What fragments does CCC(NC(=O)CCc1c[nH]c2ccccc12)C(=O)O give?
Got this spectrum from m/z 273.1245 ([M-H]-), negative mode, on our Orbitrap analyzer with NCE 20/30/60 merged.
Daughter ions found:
strong (>30%): 102.0552 [C4H8NO2-] 273.1232 [C15H17N2O3-]
medium (5-30%): 100.0759 [C5H10NO-] 116.0496 [C8H6N-] 144.0656 [C6H10NO3-]
weak (<5%): 156.0654 [C7H10NO3-] 229.1332 [C14H17N2O-]
